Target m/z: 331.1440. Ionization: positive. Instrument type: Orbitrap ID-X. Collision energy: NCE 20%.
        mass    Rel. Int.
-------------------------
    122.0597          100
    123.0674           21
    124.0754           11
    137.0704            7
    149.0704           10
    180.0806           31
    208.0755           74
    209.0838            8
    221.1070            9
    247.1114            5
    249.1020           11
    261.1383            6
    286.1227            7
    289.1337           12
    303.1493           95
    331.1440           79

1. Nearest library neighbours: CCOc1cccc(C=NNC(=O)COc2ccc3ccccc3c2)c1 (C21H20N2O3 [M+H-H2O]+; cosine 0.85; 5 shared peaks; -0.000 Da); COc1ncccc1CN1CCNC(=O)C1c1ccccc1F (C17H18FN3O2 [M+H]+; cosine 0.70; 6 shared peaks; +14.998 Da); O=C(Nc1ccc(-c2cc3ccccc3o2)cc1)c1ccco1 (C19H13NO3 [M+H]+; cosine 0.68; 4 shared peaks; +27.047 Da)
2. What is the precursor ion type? [M+H-H2O]+
3. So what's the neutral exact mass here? 348.1474
4. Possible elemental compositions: C21H20N2O3 (-0.3 ppm), C11H18F2N8O3 (+0.8 ppm), C16H23F3N2OS (-3.0 ppm), C15H26Cl2N4O (-3.1 ppm); 32 CHNOPSFCl formulas within 5 ppm
5. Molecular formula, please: C21H20N2O3
6. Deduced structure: CC(=NNC(=O)C(O)(c1ccccc1)c1ccccc1)c1ccc(C)o1
